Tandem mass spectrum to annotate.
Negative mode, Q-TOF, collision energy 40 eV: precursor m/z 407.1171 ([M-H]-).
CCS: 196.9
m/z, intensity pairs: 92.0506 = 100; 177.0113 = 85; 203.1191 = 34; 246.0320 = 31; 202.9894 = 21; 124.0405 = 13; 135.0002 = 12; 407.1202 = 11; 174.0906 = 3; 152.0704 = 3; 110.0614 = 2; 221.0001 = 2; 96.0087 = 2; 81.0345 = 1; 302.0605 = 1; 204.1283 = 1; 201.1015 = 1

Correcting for [M-H]-, the parent compound comes out at 407.1171 + 1.0073 = 408.1244 Da.
Neutral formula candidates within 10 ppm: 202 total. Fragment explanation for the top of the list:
C15H23Cl2FN6O2 0.0 ppm, 100%
C18H18F2N4O5 -0.4 ppm, 100%
C23H21ClN2O3 +0.8 ppm, 100%
C22H21N2O4P +1.2 ppm, 100%
C13H24N6O5S2 -1.4 ppm, 100%
Fragment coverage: C23H21ClN2O3 equals C18H18F2N4O5. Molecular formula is C23H21ClN2O3 (+0.8 ppm, RDBE 14).
Working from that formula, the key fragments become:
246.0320 C13H9ClNO2-, loss of C10H11NO
203.1191 C12H15N2O-, loss of C11H5ClO2
202.9894 C11H4ClO2-, loss of C12H16N2O
177.0113 C10H6ClO-, loss of C13H14N2O2
92.0506 C6H6N-, loss of C17H14ClNO3
What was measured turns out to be O=C(Nc1ccccc1)C1CCCN(C(=O)c2ccc(-c3ccccc3Cl)o2)C1, i.e. C23H21ClN2O3.
